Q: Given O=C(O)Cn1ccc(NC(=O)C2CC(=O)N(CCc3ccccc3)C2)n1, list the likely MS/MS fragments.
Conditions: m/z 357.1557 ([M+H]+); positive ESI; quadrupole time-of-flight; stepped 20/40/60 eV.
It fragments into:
77.0391 (5, C6H5+), 79.0547 (7, C6H7+), 96.0560 (7, C4H6N3+), 103.0549 (6, C8H7+), 105.0706 (100, C8H9+), 117.0708 (3, C9H9+), 122.0727 (2, C6H8N3+), 134.0974 (73, C9H12N+), 142.0622 (12, C5H8N3O2+), 150.0675 (4, C7H8N3O+), 178.0620 (30, C8H8N3O2+), 196.0728 (4, C8H10N3O3+), 224.0670 (83, C9H10N3O4+), 357.1568 (28, C18H21N4O4+)
CCS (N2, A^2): 182.2
